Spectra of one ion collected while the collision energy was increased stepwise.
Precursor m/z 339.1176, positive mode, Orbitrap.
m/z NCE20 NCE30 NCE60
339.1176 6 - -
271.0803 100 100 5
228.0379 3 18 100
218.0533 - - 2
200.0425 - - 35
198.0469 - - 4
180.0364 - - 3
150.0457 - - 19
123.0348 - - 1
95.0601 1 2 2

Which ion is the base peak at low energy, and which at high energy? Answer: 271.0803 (C11H10F3N4O+) and 228.0379 (C9H5F3N3O+), respectively.
1. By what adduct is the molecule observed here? [M+H]+
2. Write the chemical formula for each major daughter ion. 271.0803 C11H10F3N4O+, 228.0379 C9H5F3N3O+, 200.0425 C8H5F3N3+
3. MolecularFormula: C14H13F3N6O
4. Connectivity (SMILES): c12cc(C(=O)NCCn3cccn3)cnc1n(C)nc2C(F)(F)F
